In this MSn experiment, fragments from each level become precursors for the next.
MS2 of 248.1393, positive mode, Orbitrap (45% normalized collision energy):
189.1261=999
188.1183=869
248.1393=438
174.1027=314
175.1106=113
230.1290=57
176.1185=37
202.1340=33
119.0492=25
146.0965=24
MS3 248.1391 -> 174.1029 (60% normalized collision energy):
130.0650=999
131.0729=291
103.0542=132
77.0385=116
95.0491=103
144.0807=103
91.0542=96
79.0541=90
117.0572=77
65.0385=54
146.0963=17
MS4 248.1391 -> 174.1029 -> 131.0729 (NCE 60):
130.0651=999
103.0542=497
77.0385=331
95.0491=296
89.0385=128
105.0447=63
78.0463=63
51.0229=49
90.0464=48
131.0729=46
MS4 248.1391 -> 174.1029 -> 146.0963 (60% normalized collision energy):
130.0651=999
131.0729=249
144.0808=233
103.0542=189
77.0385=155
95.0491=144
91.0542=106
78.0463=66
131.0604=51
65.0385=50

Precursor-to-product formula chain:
C13H18N3O2+ -(C3H6O2)-> C10H12N3+ -(CH3N2)-> C9H9N+
C13H18N3O2+ -(C3H6O2)-> C10H12N3+ -(N2)-> C10H12N+
{"adduct": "[M+H]+", "formula": "C13H17N3O2", "smiles": "Cc1nc2c(c(C)nn2C)c(C)c1CCC(=O)O"}
